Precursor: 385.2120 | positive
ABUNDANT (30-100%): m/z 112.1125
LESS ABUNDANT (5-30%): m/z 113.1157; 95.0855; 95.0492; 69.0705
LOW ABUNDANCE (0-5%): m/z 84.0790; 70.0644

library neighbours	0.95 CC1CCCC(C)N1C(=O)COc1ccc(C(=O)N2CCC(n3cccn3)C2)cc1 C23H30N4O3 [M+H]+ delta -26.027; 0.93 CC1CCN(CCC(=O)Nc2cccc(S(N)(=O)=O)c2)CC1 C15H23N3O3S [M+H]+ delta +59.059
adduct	[M+H-NH3]+
candidate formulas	C22H31N3O4 (-0.5 ppm), C18H35F3NO3P (+1.5 ppm), C20H30F3N3O2 (+5.6 ppm), C22H31F4NO (-7.2 ppm); 56 CHNOPSFCl formulas within 10 ppm
formula	C22H31N3O4
precursor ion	C22H29N2O4+
fragments	112.1125 C7H14N+, 95.0855 C7H11+, 69.0705 C5H9+
smiles	CC1CCCC(C)N1C(=O)COc1ccc(C(=O)NC2(CC(N)=O)CCC2)cc1
instrument	Bruker timsTOF Pro 2
collision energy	60 eV
ccs	205.6
